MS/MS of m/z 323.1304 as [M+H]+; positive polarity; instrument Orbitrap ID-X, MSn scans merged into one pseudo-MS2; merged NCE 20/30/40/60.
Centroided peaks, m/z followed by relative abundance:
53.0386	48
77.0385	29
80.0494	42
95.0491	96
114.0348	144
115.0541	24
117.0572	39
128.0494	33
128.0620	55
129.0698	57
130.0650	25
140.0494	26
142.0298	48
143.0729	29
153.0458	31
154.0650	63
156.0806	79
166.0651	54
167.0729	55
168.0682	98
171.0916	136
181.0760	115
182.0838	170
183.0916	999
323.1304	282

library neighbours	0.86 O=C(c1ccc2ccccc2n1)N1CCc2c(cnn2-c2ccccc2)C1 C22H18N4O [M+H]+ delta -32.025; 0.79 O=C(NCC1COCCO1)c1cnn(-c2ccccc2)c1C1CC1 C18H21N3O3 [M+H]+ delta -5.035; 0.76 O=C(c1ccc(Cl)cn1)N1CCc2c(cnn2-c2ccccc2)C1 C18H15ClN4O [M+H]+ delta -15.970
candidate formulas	C18H15FN4O (+0.4 ppm), C8H13F3N10O (+1.7 ppm), C20H19ClN2 (-1.7 ppm), C17H22O4S (-2.3 ppm), C11H21F3O7 (-2.5 ppm); 25 CHNOPSFCl formulas within 5 ppm
formula	C18H15FN4O
smiles	O=C(c1ccc(F)cn1)N1CCc2c(cnn2-c2ccccc2)C1
